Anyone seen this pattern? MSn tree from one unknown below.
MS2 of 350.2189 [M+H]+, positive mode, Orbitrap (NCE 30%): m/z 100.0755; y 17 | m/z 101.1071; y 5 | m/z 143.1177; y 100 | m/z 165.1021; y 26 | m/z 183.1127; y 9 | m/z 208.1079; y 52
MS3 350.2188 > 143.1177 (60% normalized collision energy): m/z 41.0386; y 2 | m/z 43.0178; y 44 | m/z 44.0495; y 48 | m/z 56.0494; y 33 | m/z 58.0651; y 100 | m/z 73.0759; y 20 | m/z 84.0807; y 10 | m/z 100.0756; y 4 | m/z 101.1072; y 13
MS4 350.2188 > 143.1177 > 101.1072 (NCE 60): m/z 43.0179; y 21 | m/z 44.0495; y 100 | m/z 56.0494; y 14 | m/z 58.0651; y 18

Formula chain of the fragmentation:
C17H28N5O3+ -(C10H13N3O2)-> C7H15N2O+ -(C2H2O)-> C5H13N2+
formula	C17H27N5O3
smiles	CCc1n[nH]c(=O)c(CNC(=O)N2CCCN(C(C)=O)CC2)c1CC
